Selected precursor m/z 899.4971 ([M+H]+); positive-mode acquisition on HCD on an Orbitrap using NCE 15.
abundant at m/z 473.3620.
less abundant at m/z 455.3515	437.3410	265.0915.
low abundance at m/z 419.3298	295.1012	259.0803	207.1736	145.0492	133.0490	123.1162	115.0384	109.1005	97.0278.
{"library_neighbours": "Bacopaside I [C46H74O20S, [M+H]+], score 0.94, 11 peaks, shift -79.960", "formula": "C46H74O17", "class": "Lipids and lipid-like molecules > Prenol lipids", "np_class": "Terpenoids; Triterpenoids; Dammarane and Protostane triterpenoids", "name": "Bacopasaponin C", "smiles": "CC(C)=CC1COC23CC4(CO2)C(CCC2C5(C)CCC(OC6OCC(O)C(OC7OC(CO)C(O)C(O)C7O)C6OC6OC(CO)C(O)C6O)C(C)(C)C5CCC24C)C3C1(C)O", "main_family": "Plantaginaceae"}
